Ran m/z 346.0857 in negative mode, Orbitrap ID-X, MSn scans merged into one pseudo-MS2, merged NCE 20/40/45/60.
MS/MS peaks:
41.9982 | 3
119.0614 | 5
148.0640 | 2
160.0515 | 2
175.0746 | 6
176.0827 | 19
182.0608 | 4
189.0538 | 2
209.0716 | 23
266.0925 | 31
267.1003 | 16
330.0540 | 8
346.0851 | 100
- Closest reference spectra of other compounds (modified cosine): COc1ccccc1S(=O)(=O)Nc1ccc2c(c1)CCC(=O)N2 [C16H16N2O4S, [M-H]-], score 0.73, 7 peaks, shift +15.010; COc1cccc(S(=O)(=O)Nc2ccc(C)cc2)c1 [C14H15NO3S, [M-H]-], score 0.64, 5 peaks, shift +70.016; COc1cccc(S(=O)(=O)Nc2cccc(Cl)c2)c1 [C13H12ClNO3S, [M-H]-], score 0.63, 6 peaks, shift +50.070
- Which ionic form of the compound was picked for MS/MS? [M-H]-
- Elemental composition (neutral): C16H17N3O4S
- Any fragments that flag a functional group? 41.9982 = cyanate
- Which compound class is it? Diazanaphthalenes / Benzodiazines
- Output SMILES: COc1ccccc1S(=O)(=O)Nc1ccc2c(c1)CN(C)C(=O)N2
- Give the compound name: PFI-1
